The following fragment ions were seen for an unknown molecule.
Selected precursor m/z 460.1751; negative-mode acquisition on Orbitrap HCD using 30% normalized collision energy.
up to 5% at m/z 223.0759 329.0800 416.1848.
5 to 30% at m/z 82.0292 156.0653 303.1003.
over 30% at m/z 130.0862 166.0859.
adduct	[M-H]-
formula	C27H27NO6
name	EiM07-29288
smiles	Cc1oc2cc3oc(=O)c(CC(=O)NC(CC(C)C)C(=O)O)c(C)c3cc2c1-c1ccccc1
